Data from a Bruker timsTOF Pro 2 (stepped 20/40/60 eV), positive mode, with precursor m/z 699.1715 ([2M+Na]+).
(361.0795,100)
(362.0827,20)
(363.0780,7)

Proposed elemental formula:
C16H16F2N2O2S
